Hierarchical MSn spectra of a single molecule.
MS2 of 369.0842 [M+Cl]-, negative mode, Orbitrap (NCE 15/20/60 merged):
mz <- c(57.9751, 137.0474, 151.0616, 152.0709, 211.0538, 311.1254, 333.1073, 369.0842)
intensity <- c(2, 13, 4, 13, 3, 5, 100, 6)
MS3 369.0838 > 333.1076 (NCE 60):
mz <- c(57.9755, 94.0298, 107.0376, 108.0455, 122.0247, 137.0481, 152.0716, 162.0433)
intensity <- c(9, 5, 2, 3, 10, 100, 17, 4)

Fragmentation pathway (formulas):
C17H19ClFN2O2S- -(ClH)-> C17H18FN2O2S-
Neutral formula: C17H19FN2O2S
Write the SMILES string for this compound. COc1cc(NC(=S)NCCc2ccc(F)cc2)cc(OC)c1
